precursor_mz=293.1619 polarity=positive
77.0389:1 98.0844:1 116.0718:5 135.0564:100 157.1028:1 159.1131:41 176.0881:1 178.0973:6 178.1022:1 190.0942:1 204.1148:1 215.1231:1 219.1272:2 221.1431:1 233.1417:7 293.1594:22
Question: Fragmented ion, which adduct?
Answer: [M+H]+
Question: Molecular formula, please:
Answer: C14H20N4O3
Question: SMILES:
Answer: COCC(=O)N1CCN(C(=O)c2cc(C3CC3)[nH]n2)CC1
Question: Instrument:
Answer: Bruker timsTOF Pro 2
Question: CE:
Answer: 20 eV
Question: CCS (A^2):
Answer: 171.4
